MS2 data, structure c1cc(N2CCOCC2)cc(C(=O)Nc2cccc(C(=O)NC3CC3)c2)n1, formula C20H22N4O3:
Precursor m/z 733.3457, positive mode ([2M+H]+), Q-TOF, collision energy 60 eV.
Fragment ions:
strong (>30%): 310.1203 [C17H16N3O3+] 367.1746 [C20H23N4O3+]
medium (5-30%): 159.0906 [C10H11N2+] 163.0875 [C9H11N2O+] 349.1666 [C20H21N4O2+]
weak (<5%): 161.0711 [C9H9N2O+]
CCS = 277.6
